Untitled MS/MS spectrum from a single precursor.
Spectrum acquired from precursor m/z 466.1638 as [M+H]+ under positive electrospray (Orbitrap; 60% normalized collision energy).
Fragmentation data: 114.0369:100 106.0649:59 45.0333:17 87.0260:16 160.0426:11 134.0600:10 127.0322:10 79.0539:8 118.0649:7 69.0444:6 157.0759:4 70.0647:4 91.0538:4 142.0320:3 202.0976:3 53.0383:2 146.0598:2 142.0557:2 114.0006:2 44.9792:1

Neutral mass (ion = [M+H]+): 466.1638 - 1.0073 = 465.1565 Da.
Neutral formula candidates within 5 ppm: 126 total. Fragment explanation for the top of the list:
C19H29F2N3O4S2 -0.5 ppm, 100%
C16H28ClN7O5S +0.9 ppm, 100%
C21H27N3O7S -1.0 ppm, 100%
C17H23F4N7O2S -1.0 ppm, 100%
C15H28N7O6PS +1.3 ppm, 100%
Equal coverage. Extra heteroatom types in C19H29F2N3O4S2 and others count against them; C21H27N3O7S stands (-1.0 ppm, RDBE 10).
Explaining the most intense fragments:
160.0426 C6H10NO2S+, loss of C15H18N2O5
114.0369 C5H8NS+, loss of C16H20N2O7
106.0649 C7H8N+, loss of C14H20N2O7S
87.0260 C4H7S+, loss of C17H21N3O7
45.0333 C2H5O+, loss of C19H23N3O6S
Fragment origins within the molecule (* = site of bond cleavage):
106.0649 *C(N)c1ccccc1
Best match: bacampicillin (C21H27N3O7S), SMILES CCOC(=O)OC(C)OC(=O)C1N2C(=O)C(NC(=O)C(N)c3ccccc3)C2SC1(C)C
